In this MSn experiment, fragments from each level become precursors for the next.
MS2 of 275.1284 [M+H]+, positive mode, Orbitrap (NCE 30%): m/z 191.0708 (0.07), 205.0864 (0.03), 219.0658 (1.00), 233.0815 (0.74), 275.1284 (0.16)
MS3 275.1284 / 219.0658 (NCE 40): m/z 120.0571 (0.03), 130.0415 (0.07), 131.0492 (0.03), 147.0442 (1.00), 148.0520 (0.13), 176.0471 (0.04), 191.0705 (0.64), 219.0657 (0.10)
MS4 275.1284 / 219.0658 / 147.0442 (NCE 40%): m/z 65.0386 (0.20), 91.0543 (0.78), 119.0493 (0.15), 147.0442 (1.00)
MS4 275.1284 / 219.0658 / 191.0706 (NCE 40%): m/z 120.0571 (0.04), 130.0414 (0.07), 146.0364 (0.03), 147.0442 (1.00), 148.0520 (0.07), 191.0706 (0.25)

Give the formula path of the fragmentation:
C16H19O4+, minus C4H8 gives C12H11O4+, minus C3H4O2 gives C9H7O2+
C16H19O4+, minus C4H8 gives C12H11O4+, minus CO gives C11H11O3+
1. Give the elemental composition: C16H18O4
2. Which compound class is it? Phenylpropanoids and polyketides > Coumarins and derivatives
3. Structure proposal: C=CC(C)(C)c1cc2cc(OC)c(OC)cc2oc1=O
4. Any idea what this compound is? Rutacultin
